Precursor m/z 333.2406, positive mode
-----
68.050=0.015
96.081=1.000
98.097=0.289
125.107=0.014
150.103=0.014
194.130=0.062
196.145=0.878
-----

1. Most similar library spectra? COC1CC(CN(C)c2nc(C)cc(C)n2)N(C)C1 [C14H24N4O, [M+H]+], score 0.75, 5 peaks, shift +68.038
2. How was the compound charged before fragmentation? [M+H]+
3. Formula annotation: C17H28N6O
4. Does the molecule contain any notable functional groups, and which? lactam; secondary amine; tertiary amine; piperidine; piperazine
5. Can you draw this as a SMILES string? c1(CN2CCCC(N3CCNCC3=O)C2)nnc2n1CCCCC2
6. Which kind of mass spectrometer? Bruker timsTOF Pro 2
7. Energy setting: 40 eV
8. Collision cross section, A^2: 179.9
